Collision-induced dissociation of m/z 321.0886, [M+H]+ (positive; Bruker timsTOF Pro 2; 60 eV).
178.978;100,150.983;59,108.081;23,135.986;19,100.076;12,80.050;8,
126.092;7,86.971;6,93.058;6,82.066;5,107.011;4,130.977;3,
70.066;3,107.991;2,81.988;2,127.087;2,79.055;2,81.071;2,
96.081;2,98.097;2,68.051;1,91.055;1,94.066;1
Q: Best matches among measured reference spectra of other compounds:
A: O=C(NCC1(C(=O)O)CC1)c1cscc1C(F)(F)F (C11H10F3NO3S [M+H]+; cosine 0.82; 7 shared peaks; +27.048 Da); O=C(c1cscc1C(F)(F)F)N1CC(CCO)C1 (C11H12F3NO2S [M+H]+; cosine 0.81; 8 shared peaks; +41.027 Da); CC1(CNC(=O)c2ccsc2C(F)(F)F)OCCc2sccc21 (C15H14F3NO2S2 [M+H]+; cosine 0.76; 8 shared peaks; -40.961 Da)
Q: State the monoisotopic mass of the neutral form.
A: 320.0806
Q: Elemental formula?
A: C13H15F3N2O2S
Q: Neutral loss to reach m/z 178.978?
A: C7H14N2O
Q: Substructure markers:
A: 70.066 = pyrrolinium (proline/pyrrolidine immonium)
Q: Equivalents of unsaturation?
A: 6
Q: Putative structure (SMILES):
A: O=C(c1cscc1C(F)(F)F)N1CC(N2CCC(O)C2)C1
